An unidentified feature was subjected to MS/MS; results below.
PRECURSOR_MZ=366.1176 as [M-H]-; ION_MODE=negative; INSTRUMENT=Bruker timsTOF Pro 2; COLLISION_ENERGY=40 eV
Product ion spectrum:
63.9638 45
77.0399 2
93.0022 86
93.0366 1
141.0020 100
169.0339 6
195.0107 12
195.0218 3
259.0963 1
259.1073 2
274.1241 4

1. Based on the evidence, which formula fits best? C21H21NO3S
2. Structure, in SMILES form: CCS(=O)(=O)c1ccccc1C(=O)NC(C)c1ccc2ccccc2c1
